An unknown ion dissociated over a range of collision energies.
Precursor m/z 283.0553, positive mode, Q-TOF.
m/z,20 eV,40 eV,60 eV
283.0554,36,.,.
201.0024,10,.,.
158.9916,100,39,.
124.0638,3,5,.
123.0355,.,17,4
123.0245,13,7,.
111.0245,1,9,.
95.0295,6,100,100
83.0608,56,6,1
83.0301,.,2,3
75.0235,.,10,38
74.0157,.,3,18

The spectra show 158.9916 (C6H4FO2S+) as the strongest signal at low energy, with 95.0295 (C6H4F+) taking its place at high energy.
Which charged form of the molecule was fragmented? [M+H]+. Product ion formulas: 158.9916 C6H4FO2S+, 95.0295 C6H4F+, 83.0608 C4H7N2+, 74.0157 C6H2+. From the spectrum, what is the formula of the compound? C12H11FN2O3S. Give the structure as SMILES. O=S(=O)(Cc1nc(C2CC2)no1)c1ccccc1F.
